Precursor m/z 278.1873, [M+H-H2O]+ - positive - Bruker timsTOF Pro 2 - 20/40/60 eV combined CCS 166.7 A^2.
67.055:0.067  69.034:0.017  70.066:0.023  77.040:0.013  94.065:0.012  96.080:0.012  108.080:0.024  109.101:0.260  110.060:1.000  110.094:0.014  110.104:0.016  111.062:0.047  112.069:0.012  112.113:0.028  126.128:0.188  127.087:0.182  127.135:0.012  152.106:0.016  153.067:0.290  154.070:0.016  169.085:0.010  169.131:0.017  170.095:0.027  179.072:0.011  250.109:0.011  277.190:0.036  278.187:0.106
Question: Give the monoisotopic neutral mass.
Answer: 295.1896
Question: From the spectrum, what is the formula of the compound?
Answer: C15H25N3O3
Question: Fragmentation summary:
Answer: 153.067 C7H9N2O2+; 127.087 C6H11N2O+; 126.128 C8H16N+; 110.060 C6H8NO+; 109.101 C8H13+
Question: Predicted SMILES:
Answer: CC1(C)OC(C)(C)CC1NC(=O)NCc1nc(C)c(C)o1
